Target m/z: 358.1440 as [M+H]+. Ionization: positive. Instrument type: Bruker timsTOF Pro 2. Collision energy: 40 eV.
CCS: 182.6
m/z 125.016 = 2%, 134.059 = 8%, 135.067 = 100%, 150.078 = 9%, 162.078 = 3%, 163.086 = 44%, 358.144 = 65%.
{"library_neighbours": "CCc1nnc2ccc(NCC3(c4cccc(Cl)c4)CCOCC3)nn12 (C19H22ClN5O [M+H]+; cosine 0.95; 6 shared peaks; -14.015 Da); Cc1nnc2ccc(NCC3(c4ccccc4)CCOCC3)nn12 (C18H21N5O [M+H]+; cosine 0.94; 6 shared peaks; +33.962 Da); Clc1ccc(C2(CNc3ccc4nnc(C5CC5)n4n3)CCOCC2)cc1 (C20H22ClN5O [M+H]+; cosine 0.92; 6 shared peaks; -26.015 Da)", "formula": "C18H20ClN5O", "precursor_ion": "C18H21ClN5O+", "fragments": "150.078 C6H8N5+, 135.067 C6H7N4+", "smiles": "Cc1nnc2ccc(NCC3(c4cccc(Cl)c4)CCOCC3)nn12"}
